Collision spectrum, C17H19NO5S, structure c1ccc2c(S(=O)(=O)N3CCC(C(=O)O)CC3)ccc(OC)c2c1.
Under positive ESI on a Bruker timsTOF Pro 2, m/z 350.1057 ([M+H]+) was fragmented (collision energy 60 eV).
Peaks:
- m/z 77.039 (I 3) [C6H5+]
- m/z 82.065 (I 5) [C5H8N+]
- m/z 84.081 (I 3) [C5H10N+]
- m/z 91.054 (I 8)
- m/z 101.039 (I 2)
- m/z 102.047 (I 7)
- m/z 113.039 (I 3) [C9H5+]
- m/z 114.047 (I 74) [C9H6+]
- m/z 117.070 (I 12) [C9H9+]
- m/z 119.050 (I 4)
- m/z 126.046 (I 3) [C10H6+]
- m/z 127.055 (I 100) [C10H7+]
- m/z 129.034 (I 3)
- m/z 130.042 (I 29)
- m/z 142.042 (I 69) [C10H6O+]
- m/z 145.066 (I 74) [C10H9O+]
- m/z 157.065 (I 47) [C11H9O+]
- m/z 173.061 (I 39)
